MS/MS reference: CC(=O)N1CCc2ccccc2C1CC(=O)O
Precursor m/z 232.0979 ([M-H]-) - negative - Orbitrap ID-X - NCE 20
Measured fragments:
- +++ (> 30 %): 190.0869 / 117.0706 / 188.1076
- ++ (5–30 %): 232.0975
- + (≤ 5 %): 58.0294
